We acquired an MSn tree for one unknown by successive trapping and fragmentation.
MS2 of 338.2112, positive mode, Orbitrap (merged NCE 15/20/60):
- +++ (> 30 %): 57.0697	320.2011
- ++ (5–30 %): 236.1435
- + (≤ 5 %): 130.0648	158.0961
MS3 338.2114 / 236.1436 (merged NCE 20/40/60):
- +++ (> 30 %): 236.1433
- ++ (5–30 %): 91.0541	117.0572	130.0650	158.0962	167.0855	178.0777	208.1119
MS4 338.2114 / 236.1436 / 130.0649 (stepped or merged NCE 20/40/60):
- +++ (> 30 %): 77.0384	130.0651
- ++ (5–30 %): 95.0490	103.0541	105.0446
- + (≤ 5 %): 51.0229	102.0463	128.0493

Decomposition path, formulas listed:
C22H28NO2+, minus C5H10O2 gives C17H18N+
Give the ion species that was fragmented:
[M+H]+
Assigned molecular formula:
C22H27NO2
Resolved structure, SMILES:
CC(C)(C)C(=O)N1CCCC1C(O)(c1ccccc1)c1ccccc1
